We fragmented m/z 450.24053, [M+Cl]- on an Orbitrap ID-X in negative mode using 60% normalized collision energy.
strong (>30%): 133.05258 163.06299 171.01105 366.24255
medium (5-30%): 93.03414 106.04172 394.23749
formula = C25H37NO4
smiles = OCc1cc(C(O)CNCCCCCCOCCCCc2ccccc2)ccc1O
name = salmeterol
